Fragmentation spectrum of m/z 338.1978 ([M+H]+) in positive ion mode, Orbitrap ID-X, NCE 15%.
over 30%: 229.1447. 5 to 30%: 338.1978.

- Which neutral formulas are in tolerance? C11H25ClFN9 (-0.1 ppm), C19H23N5O (+0.8 ppm), C11H24F5N5O (+1.3 ppm), C15H28FNO6 (+1.4 ppm); 12 CHNOPSFCl formulas within 5 ppm
- Elemental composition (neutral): C19H23N5O
- Annotated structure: Cc1cc(C(=O)N2CCN(Cc3cccnc3)CC2)nc(C2CC2)n1
